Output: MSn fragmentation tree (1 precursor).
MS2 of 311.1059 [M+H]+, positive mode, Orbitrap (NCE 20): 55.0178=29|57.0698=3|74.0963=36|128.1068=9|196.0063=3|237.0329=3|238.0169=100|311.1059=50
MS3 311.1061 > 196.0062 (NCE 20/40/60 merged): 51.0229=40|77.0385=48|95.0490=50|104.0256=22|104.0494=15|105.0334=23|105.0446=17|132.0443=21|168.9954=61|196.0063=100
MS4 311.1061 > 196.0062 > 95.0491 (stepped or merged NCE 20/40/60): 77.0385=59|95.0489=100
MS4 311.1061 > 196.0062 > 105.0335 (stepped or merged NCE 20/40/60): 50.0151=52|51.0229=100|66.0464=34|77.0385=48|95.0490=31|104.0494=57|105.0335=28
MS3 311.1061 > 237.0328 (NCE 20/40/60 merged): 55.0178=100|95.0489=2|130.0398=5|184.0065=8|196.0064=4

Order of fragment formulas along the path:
C14H19N2O4S+ -(C6H13NO)-> C8H6NO3S+ -(CHNO2S)-> C7H5O+
C14H19N2O4S+ -(C4H10O)-> C10H9N2O3S+
- Molecular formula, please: C14H18N2O4S
- Elucidated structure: C(C)(C)CNC(=O)CCN1C(=O)c2ccccc2S1(=O)=O
